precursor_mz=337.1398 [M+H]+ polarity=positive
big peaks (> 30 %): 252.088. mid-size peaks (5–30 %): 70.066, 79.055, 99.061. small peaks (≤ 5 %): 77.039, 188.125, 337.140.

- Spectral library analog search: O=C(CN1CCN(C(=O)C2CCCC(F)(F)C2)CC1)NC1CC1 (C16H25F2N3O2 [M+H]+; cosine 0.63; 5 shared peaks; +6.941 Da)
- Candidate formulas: C16H20N2O6 (+1.2 ppm), C14H22F2N2O3S (+1.8 ppm), C10H22F2N2O8 (-5.6 ppm), C14H22F6S (-6.3 ppm), C22H21FS (-6.8 ppm); 64 CHNOPSFCl formulas within 10 ppm
- Assigned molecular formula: C14H22F2N2O3S
- Main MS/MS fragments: 252.088 C10H16F2NO2S+; 99.061 C6H8F+; 70.066 C4H8N+
- Substructure-indicative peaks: 70.066 = pyrrolinium (proline/pyrrolidine immonium)
- Key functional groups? amide; sulfonamide; pyrrolidine
- Give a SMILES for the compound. O=C(NC1CC1)C1CCCN1S(=O)(=O)CC1CCCC1(F)F
- Compound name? N-cyclopropyl-1-[(2,2-difluorocyclopentyl)methanesulfonyl]pyrrolidine-2-carboxamide
- MS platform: Bruker timsTOF Pro 2
- Collision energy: 20/40/60 eV combined
- CCS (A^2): 170.9
